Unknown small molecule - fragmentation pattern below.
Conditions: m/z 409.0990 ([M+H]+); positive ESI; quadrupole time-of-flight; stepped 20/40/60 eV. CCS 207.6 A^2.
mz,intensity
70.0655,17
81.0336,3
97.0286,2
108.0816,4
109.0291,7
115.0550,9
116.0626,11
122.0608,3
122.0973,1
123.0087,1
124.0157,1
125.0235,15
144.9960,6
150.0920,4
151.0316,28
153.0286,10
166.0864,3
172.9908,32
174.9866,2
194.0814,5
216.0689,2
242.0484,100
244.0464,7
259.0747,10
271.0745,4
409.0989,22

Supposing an [M+H]+ ion, M works out to 409.0990 - 1.0073 = 408.0917 Da.
Mass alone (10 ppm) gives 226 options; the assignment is C19H21ClN2O4S, error +1.6 ppm, RDBE 10.
Annotated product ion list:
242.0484 C10H12NO4S+, loss of C9H10ClN
172.9908 C6H5O4S+, loss of C13H17ClN2
151.0316 C9H8Cl+, loss of C10H14N2O4S
116.0626 C9H8+, loss of C10H14ClN2O4S
70.0655 C4H8N+, loss of C15H14ClNO4S; pyrrolinium (proline/pyrrolidine immonium)
Structural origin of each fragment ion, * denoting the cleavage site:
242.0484 *C(=O)c1cc(S(=O)(=O)N2CCCC2)c(C)o1
172.9908 *C(=O)c1cc(S(*)(=O)=O)c(C)o1
151.0316 *C1CC1c1cccc(Cl)c1
116.0626 *c1cccc(C2CC2*)c1
The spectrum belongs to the C19H21ClN2O4S compound Cc1oc(C(=O)NC2CC2c2cccc(Cl)c2)cc1S(=O)(=O)N1CCCC1.
